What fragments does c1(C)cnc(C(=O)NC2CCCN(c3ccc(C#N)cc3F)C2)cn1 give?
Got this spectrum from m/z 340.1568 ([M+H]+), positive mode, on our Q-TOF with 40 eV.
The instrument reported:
mz, Abundance, ion
203.0986, 100, C12H12FN2+
201.0830, 4, C12H10FN2+
175.0674, 21, C10H8FN2+
161.0513, 10, C9H6FN2+
149.0514, 20, C8H6FN2+
147.0359, 27, C8H4FN2+
121.0398, 3, C6H5N2O+
93.0452, 9, C5H5N2+
